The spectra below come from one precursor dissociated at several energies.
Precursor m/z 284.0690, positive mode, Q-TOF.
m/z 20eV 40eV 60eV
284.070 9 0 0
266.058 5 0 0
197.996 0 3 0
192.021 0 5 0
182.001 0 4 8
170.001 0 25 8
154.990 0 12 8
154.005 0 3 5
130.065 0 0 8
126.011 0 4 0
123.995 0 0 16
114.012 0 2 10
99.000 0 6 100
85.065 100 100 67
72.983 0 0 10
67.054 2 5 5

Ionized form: [M+H]+. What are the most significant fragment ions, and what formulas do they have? 170.001 C7H5ClNO2+; 154.990 C7H4ClO2+; 123.995 C6H3ClN+; 85.065 C5H9O+. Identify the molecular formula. C13H14ClNO4. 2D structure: C1(C(=O)Nc2cc(Cl)cc(C(=O)O)c2)CCCCO1. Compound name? 3-chloro-5-(oxane-2-amido)benzoic acid.
